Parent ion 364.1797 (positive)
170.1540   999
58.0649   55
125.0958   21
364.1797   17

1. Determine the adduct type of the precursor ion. [M+H]+
2. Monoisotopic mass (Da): 363.1714
3. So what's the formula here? C19H26ClN3O2
4. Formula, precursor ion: C19H27ClN3O2+
5. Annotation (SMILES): CC(C)C1(CO)CCCN(CCc2nc(-c3cccc(Cl)c3)no2)C1
6. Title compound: (1-{2-[3-(3-chlorophenyl)-1,2,4-oxadiazol-5-yl]ethyl}-3-(propan-2-yl)piperidin-3-yl)methanol
7. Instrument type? Orbitrap ID-X
8. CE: NCE 30%
